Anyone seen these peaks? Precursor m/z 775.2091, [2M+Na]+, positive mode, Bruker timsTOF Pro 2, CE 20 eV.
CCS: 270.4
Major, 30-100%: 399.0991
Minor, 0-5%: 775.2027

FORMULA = C18H20N2O5S
PRECURSOR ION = C36H40N4NaO10S2+
